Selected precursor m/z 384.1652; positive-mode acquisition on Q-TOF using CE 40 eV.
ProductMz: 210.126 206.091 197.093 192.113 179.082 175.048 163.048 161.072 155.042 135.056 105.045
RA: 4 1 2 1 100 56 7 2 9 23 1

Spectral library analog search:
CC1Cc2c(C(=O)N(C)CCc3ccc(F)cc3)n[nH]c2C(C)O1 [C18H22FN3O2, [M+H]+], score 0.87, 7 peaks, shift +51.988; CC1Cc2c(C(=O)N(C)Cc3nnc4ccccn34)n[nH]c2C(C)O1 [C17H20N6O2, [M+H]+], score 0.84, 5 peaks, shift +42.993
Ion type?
[M+H]+
If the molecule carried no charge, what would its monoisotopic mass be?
383.1569
Candidate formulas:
C17H20F3N5O2 (+2.6 ppm), C15H25N7OS2 (+4.5 ppm), C12H21ClF3N9 (+4.9 ppm), C13H27FN5O3PS (+6.0 ppm); 85 CHNOPSFCl formulas within 10 ppm
What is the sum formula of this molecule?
C17H20F3N5O2
Key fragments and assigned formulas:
179.082 C9H11N2O2+, 175.048 C7H6F3N2+, 155.042 C7H5F2N2+
Top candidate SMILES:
CC1Cc2c(C(=O)N(C)CCc3nccc(C(F)(F)F)n3)n[nH]c2C(C)O1
